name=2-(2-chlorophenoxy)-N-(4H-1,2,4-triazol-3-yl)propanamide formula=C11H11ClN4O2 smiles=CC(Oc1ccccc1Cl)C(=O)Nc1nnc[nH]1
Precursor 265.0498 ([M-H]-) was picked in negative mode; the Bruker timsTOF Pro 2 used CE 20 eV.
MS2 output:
{"peak_list": [[83.037, 13, "C2H3N4-"], [84.019, 4], [126.996, 100, "C6H4ClO-"], [137.047, 96, "C5H5N4O-"], [138.045, 2], [193.029, 94], [265.050, 33, "C11H10ClN4O2-"]]}
